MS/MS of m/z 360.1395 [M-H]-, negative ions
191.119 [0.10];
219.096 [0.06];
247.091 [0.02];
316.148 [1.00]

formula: C18H23N3O3S
fragments: 316.148 C17H22N3OS-; 191.119 C11H15N2O-
rdbe: 9
smiles: CC(C)c1noc(C23CCCC2CN(Cc2ccsc2C(=O)O)C3)n1
instrument: Bruker timsTOF Pro 2
collision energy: 20 eV
ccs: 216.7
